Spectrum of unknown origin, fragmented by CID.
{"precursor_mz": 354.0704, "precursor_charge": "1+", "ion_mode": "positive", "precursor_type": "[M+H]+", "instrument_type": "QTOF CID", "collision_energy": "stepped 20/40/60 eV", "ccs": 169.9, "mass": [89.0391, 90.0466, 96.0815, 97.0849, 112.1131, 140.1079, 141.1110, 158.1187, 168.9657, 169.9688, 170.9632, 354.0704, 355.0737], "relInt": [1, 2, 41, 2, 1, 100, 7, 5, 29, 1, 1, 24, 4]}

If [M+H]+ is correct, the neutral compound is 354.0704 - 1.0073 = 353.0631 Da.
Allowing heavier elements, C16H20BrNO3 fits at +1.3 ppm (RDBE 7).
Fragment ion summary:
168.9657 C7H6Br+, loss of C9H15NO3
158.1187 C8H16NO2+, loss of C8H5BrO
140.1079 C8H14NO+, loss of C8H7BrO2
96.0815 C6H10N+, loss of C10H11BrO3
Pieces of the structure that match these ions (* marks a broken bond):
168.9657 *Cc1cccc(Br)c1
158.1187 *N1CCCC(CCC(=O)O)C1
96.0815 *CC1CCCN(*)C1
Structure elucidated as O=C(O)CCC1CCCN(C(=O)Cc2cccc(Br)c2)C1; its formula is C16H20BrNO3.
